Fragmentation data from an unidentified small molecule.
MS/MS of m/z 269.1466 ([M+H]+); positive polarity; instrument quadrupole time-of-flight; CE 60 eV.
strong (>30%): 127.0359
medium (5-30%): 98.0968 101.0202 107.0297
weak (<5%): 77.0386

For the [M+H]+ case the neutral comes to 269.1466 - 1.0073 = 268.1393 Da.
16 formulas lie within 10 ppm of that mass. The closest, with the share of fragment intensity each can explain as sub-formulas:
C9H24N4OS2 +0.6 ppm, 79%
C9H16N8O2 -1.1 ppm, 93%
C14H18F2N2O +2.3 ppm, 100%
C8H20N4O6 +3.9 ppm, 79%
C11H25ClN2OS +6.4 ppm, 79%
No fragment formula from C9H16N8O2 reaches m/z 107.0297, yet C14H18F2N2O explains it as C7H4F+.
Fragment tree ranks C14H18F2N2O first (+2.3 ppm, RDBE 6).
My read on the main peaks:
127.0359 C7H5F2+, loss of C7H14N2O
107.0297 C7H4F+, loss of C7H15FN2O
98.0968 C6H12N+, loss of C8H7F2NO
So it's O=C(Cc1ccc(F)c(F)c1)NCC1CCCNC1, which fits C14H18F2N2O.
Spatial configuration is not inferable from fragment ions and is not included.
